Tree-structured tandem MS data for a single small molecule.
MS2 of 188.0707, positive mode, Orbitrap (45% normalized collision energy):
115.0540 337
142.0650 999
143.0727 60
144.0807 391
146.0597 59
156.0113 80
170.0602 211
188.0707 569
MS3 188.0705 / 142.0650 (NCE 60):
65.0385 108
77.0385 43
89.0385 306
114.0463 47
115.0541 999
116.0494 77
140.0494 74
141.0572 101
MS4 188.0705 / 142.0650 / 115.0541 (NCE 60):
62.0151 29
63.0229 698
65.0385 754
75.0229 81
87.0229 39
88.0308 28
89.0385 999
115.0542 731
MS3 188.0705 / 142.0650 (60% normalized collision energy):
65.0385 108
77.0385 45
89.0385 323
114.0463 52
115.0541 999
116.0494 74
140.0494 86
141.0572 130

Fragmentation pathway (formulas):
C11H10NO2+, minus CH2O2 gives C10H8N+, minus CHN gives C9H7+
{"adduct": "[M+H]+", "formula": "C11H9NO2", "smiles": "Cc1nc2ccccc2cc1C(=O)O"}
